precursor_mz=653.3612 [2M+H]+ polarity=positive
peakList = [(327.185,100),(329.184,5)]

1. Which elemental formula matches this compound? C15H26N4O2S
2. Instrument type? Bruker timsTOF Pro 2
3. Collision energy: 20 eV
4. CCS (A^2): 259.7
